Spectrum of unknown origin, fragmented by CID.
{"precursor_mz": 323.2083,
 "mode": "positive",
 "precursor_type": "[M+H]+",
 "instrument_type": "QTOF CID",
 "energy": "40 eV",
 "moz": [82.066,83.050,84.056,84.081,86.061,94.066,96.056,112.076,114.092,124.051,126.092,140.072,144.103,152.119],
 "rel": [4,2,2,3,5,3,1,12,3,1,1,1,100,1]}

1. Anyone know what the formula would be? C16H26N4O3
2. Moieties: amide; alcohol; methoxy; tertiary amine; pyrrolidine; pyrazole
3. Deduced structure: COC1CC(CO)N(CC(=O)Nc2ccnn2C2CCCC2)C1
